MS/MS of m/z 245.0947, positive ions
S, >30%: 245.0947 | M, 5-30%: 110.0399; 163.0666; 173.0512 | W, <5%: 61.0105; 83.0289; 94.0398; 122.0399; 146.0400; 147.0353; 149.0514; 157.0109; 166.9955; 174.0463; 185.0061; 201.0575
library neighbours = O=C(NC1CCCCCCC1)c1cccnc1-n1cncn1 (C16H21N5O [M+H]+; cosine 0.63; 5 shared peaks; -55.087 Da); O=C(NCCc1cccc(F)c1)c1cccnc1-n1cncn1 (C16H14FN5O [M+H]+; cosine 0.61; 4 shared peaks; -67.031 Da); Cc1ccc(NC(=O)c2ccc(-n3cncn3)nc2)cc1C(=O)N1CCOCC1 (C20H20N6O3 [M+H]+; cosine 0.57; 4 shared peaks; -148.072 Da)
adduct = [M+H]+
formula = C11H9FN6
smiles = Nc1ncnc2n[nH]c(Nc3ccc(F)cc3)c12
instrument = Orbitrap ID-X
collision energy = NCE 20/45/60 merged
